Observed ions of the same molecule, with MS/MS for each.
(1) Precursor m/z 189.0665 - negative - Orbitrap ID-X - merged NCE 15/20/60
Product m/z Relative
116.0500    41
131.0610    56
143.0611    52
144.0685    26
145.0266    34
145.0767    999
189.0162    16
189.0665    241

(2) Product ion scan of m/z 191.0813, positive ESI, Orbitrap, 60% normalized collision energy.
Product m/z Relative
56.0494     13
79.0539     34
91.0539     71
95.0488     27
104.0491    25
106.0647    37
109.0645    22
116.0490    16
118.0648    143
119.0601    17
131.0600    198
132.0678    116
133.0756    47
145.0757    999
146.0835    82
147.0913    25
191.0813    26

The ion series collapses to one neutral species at 190.0738 from 189.0665 as [M-H]-; 190.0740 from 191.0813 as [M+H]+.
Question: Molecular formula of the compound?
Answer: C10H10N2O2
Question: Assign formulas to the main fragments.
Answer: from the [M+H]+ precursor, 146.0835 C9H10N2+, 145.0757 C9H9N2+, 133.0756 C8H9N2+, 132.0678 C8H8N2+, 131.0600 C8H7N2+
Question: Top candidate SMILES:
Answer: Cc1ccc2ncn(CC(=O)O)c2c1
